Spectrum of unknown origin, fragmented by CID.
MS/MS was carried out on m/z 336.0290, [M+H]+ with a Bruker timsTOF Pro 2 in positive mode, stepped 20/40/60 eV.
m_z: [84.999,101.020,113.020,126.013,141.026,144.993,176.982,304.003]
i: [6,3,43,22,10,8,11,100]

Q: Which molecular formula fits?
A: C11H11F2N3O3S2
Q: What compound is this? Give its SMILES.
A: COC(C)c1nsc(NS(=O)(=O)c2ccc(F)c(F)c2)n1
